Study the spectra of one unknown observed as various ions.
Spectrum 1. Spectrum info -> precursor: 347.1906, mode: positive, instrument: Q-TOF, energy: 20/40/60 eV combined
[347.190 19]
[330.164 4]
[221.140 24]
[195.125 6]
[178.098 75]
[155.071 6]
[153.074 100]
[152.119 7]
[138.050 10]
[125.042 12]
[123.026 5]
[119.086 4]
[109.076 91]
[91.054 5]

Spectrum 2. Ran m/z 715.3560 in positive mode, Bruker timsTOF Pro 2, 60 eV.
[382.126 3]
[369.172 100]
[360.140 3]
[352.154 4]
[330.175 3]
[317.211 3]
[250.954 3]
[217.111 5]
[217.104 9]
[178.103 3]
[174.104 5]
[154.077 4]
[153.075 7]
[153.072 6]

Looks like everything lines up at 346.1833 from 347.1906 as [M+H]+; 346.1834 from 715.3560 as [2M+Na]+ neutral.
Formula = C18H26N4OS
Fragments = from the [M+H]+ precursor, 221.140 C11H17N4O+, 178.098 C9H12N3O+, 153.074 C9H13S+, 125.042 C7H9S+, 109.076 C6H9N2+
Smiles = CCc1sc(C(C)NC(=O)N2CCCc3c(cnn3C)C2)cc1C
